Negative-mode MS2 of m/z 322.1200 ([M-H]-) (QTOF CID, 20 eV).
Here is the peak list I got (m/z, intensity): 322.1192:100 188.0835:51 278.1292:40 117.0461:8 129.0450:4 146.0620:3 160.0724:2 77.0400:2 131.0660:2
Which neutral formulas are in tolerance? C9H19FN7O3P (+0.5 ppm), C18H17N3O3 (+0.9 ppm), C10H18F5N3O3 (+1.4 ppm), C14H21F3NO2P (+3.3 ppm), C13H26ClN3S2 (+5.0 ppm); 44 CHNOPSFCl formulas within 10 ppm. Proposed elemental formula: C18H17N3O3. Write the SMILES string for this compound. CN(Cc1ccc(C(=O)O)cc1)C(=O)Cn1ncc2ccccc21.
